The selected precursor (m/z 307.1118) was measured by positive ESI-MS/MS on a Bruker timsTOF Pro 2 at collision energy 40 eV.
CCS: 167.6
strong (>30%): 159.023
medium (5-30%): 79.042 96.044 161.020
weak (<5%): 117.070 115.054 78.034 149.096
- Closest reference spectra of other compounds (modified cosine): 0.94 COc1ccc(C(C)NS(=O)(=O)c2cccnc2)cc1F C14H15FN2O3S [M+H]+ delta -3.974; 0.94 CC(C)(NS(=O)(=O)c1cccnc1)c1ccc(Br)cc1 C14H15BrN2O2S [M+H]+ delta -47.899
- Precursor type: [M+H]+
- Possible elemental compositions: C15H18N2O3S (+2.3 ppm), C11H17F2N4O2P (-3.9 ppm), C10H22ClF2N2O2P (-9.9 ppm); 51 CHNOPSFCl formulas within 10 ppm
- Proposed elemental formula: C15H18N2O3S
- Anyone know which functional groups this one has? methoxy; sulfonamide; benzene ring; pyridine
- Deduced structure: COCC(C)(NS(=O)(=O)c1cccnc1)c1ccccc1
